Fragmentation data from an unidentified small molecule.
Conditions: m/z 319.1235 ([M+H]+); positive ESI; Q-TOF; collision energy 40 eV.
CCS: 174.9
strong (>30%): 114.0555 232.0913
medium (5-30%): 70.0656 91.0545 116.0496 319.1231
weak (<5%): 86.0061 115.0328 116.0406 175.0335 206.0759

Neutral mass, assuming [M+H]+: 319.1235 - 1.0073 = 318.1162 Da.
Formula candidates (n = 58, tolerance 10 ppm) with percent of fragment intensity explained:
C12H19FN4O3S +0.1 ppm, 66%
C10H21F2N2O5P +1.9 ppm, 90%
C9H17F3N4O5 +3.5 ppm, 90%
C15H18N4O2S +3.7 ppm, 100%
C12H16F2N4O4 +7.1 ppm, 95%
With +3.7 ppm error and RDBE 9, C15H18N4O2S fits the fragments better than the alternatives.
Annotated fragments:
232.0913 C12H14N3S+, loss of C3H5NO2
206.0759 C10H12N3S+, loss of C5H7NO2
114.0555 C5H8NO2+, loss of C10H11N3S
91.0545 C7H7+, loss of C8H12N4O2S; benzyl/tropylium
70.0656 C4H8N+, loss of C11H11N3O2S
Possible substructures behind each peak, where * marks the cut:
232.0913 *CCN(C)c1nnc(Cc2ccccc2)s1
206.0759 *N(C)c1nnc(Cc2ccccc2)s1
114.0555 *CCN1CCOC1=O
91.0545 *Cc1ccccc1
Compound: CN(CCN1CCOC1=O)c1nnc(Cc2ccccc2)s1; Formula: C15H18N4O2S
